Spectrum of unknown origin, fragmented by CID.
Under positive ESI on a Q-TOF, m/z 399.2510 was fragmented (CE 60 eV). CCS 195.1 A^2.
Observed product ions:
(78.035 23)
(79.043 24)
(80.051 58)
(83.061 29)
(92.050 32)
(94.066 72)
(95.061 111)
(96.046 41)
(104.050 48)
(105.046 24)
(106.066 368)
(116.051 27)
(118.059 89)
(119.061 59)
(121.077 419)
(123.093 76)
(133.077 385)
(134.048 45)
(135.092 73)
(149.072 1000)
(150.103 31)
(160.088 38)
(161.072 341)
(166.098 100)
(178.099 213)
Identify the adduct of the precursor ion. [M+H]+
Neutral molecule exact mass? 398.2430
Calculated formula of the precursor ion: C21H31N6O2+
Base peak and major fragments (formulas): 178.099 C9H12N3O+, 166.098 C8H12N3O+, 161.072 C9H9N2O+, 149.072 C8H9N2O+, 133.077 C8H9N2+, 121.077 C7H9N2+, 106.066 C7H8N+, 95.061 C5H7N2+
What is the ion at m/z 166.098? C8H12N3O+
m/z 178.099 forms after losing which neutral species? C12H19N3O
So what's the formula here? C21H30N6O2
Calc. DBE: 10
Which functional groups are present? lactam; urea; pyridine; pyrazole
In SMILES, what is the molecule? CC(NC(=O)NCC1CC(=O)N(C(C)(C)C)C1c1cnn(C)c1)c1cccnc1
